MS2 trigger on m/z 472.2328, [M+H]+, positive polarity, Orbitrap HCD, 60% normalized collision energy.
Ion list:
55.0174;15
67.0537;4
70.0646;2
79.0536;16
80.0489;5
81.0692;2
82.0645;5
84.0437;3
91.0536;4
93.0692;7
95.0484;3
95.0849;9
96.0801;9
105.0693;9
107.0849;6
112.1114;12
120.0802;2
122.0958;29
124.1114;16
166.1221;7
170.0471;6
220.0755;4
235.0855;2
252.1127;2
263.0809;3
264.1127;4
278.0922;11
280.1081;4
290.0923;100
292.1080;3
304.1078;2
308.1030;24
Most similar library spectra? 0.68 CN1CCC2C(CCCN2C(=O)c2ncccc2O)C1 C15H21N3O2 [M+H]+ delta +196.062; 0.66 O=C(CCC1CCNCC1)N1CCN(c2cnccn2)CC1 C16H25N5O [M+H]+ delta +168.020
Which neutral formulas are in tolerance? C18H34F5NO7 (0.0 ppm), C27H32ClF2N3 (+0.5 ppm), C19H39ClN3O6P (-2.1 ppm), C27H29N5O3 (-3.2 ppm); 74 CHNOPSFCl formulas within 5 ppm
What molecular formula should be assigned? C27H29N5O3
Fragmentation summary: 124.1114 C8H14N+; 122.0958 C8H12N+; 79.0536 C6H7+
State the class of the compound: Diphenylethers
Does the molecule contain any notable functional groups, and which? amide; benzene ring; piperidine; pyrazole
What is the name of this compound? Zanubrutinib
2D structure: C=CC(=O)N1CCC(C2CCNc3c(C(N)=O)c(-c4ccc(Oc5ccccc5)cc4)nn32)CC1
